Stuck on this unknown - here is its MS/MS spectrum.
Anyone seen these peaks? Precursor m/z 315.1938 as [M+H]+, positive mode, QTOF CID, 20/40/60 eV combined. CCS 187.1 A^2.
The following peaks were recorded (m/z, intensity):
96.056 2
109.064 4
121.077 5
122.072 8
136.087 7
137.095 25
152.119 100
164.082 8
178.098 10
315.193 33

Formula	C16H22N6O
Groups	urea, pyrazole
Smiles	CC(C)(C)c1ccc(NC(=O)NC2CCc3[nH]ncc3C2)nn1
Name	1-(6-tert-butylpyridazin-3-yl)-3-(4,5,6,7-tetrahydro-1H-indazol-5-yl)urea
